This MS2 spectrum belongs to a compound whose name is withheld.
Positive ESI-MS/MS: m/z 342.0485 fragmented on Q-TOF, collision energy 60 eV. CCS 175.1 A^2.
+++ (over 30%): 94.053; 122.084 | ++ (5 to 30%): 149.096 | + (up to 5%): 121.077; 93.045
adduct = [M+H]+
formula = C14H13ClFN3O2S
smiles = O=S(=O)(Nc1cnc2c(n1)CCCC2)c1cc(F)ccc1Cl
